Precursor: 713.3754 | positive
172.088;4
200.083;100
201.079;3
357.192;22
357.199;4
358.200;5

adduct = [2M+H]+
neutral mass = 356.1848
formula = C19H24N4O3
smiles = O=C(O)CCC1CCCN(C(=O)CCc2nncn2-c2ccccc2)C1
instrument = Bruker timsTOF Pro 2
collision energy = 60 eV
ccs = 253.8
